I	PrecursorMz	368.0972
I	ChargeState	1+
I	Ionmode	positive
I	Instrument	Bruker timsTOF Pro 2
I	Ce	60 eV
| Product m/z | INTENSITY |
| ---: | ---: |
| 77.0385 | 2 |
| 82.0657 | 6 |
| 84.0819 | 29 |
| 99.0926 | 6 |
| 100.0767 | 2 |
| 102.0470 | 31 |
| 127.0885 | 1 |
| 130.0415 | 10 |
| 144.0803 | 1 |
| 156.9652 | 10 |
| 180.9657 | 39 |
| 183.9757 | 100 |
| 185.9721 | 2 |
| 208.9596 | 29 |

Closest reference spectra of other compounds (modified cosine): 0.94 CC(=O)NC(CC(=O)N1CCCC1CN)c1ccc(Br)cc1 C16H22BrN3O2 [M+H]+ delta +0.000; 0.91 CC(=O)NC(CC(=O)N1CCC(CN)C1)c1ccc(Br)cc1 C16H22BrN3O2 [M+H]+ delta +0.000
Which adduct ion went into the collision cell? [M+H]+
Proposed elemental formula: C16H22BrN3O2
Fragmentation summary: 208.9596 C9H6BrO+; 183.9757 C7H7BrN+; 180.9657 C8H6Br+; 156.9652 C6H6Br+; 84.0819 C5H10N+
What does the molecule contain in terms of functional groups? amide, primary amine, benzene ring, piperidine, aryl bromide
Structure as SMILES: CC(=O)NC(CC(=O)N1CCCC(N)C1)c1ccc(Br)cc1
